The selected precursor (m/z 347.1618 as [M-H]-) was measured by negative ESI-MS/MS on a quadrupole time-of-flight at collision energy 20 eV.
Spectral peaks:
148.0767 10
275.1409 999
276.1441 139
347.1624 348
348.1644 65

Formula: C18H24N2O5
Precursor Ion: C18H23N2O5-
Smiles: CC(=O)NCc1ccc(C(=O)N(CCC(=O)O)CC2CCCO2)cc1
